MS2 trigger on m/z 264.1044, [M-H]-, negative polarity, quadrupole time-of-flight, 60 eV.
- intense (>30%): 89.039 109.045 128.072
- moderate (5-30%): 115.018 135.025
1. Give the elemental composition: C14H16FNO3
2. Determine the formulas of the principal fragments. 135.025 C8H4FO-; 128.072 C6H10NO2-; 115.018 C8H3O-; 109.045 C7H6F-; 89.039 C7H5-
3. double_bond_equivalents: 7
4. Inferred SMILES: O=C(O)CC(NC(=O)Cc1cccc(F)c1)C1CC1
5. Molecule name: 3-cyclopropyl-3-[2-(3-fluorophenyl)acetamido]propanoic acid
